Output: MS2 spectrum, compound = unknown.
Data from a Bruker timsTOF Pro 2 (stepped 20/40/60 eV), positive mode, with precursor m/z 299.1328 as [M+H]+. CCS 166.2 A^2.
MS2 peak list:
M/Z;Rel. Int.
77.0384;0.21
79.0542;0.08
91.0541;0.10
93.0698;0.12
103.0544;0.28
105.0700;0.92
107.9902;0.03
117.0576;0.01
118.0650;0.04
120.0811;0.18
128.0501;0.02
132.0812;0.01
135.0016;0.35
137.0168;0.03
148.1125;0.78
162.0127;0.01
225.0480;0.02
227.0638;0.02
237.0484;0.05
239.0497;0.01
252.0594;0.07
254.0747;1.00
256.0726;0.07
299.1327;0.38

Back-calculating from [M+H]+, 299.1328 - 1.0073 yields a neutral mass of 298.1255 Da.
A 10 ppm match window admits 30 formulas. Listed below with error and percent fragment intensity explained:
C16H18N4S +1.0 ppm, 98%
C15H20ClFN2O +2.4 ppm, 86%
C13H19FN4OS -2.8 ppm, 72%
C14H20FN2O2P +3.0 ppm, 89%
C13H16F2N4O2 +4.7 ppm, 86%
C16H18N4S (+1.0 ppm, RDBE 10) gives the best fit to the product ions.
Subformula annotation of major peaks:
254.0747 C14H12N3S+, loss of dimethylamine or ethylamine (C2H7N)
148.1125 C10H14N+, loss of C6H5N3S
135.0016 C6H3N2S+, loss of C10H16N2
120.0811 C8H10N+, loss of C8H9N3S
105.0700 C8H9+, loss of C8H10N4S
103.0544 C8H7+, loss of C8H12N4S
93.0698 C7H9+, loss of C9H10N4S
91.0541 C7H7+, loss of C9H12N4S; benzyl/tropylium
77.0384 C6H5+, loss of C10H14N4S; phenyl
The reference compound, CN(C)Cc1ccccc1CNc1ncnc2ccsc12, has the formula C16H18N4S.
